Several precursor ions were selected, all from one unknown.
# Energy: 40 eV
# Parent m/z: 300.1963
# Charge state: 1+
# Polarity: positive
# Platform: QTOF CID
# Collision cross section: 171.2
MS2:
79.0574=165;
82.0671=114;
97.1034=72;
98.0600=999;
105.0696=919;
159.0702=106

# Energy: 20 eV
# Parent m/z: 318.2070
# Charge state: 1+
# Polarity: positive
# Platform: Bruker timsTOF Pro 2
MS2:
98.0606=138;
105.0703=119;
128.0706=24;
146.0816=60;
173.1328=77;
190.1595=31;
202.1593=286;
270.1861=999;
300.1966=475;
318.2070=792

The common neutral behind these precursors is 317.1996 from 300.1963 as [M+H-H2O]+; 317.1997 from 318.2070 as [M+H]+.
1. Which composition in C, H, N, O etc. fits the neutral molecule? C19H27NO3
2. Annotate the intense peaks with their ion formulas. from the [M+H-H2O]+ precursor, 105.0696 C8H9+; 98.0600 C5H8NO+
3. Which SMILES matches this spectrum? Cc1cccc(C2(CNC(=O)C3(O)CCOCC3)CCCC2)c1
4. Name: 4-hydroxy-N-{[1-(3-methylphenyl)cyclopentyl]methyl}oxane-4-carboxamide
